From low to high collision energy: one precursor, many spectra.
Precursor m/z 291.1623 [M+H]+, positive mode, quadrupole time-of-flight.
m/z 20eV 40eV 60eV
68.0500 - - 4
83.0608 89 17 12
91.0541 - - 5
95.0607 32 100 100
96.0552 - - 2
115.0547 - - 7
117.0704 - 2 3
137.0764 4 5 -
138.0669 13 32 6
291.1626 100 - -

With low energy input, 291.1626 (C15H20FN4O+) is the prominent product ion; with high energy input, 95.0607 (C5H7N2+) is.
1. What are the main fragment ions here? 138.0669 C6H8N3O+, 95.0607 C5H7N2+, 83.0608 C4H7N2+
2. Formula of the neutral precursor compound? C15H19FN4O
3. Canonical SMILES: Cc1cc(F)ccc1CCNC(=O)NCc1cnn(C)c1
